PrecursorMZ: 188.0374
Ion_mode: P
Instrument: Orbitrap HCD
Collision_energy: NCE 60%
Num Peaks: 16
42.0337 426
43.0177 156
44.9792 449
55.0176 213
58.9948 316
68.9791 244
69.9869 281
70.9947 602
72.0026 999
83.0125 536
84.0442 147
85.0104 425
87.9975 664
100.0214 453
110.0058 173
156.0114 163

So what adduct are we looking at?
[M+H]+
Neutral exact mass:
187.0303
Precursor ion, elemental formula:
C7H10NO3S+
What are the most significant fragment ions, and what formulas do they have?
156.0114 C6H6NO2S+; 110.0058 C5H4NS+; 100.0214 C4H6NS+; 43.0177 C2H3O+
Annotation, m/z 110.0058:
C5H4NS+
Which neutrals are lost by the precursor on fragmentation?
CH4O (methanol) to 156.0114
Anyone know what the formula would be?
C7H9NO3S
Unsaturation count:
4
What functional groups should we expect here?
carboxylic acid, methoxy, thiazole
What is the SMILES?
COCc1nc(C)c(C(=O)O)s1
